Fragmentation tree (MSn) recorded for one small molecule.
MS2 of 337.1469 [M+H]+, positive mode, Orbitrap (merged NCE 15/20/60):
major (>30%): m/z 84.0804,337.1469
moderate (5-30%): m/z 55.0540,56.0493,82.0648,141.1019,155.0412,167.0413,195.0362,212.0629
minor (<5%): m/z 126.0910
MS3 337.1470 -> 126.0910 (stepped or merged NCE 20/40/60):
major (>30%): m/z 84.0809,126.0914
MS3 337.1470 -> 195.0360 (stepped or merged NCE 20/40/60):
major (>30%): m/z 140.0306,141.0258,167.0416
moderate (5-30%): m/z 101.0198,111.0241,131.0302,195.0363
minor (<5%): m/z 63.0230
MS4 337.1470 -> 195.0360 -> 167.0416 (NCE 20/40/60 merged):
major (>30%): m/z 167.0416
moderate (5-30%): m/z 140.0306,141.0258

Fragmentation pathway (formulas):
C16H19F2N4O2+ -(C9H7F2N3O)-> C7H12NO+
C16H19F2N4O2+ -(C7H14N2O)-> C9H5F2N2O+ -(CO)-> C8H5F2N2+
Assigned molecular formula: C16H18F2N4O2
Inferred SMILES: CC(=O)N1CCC(NC(=O)Cn2cnc3cc(F)c(F)cc32)CC1
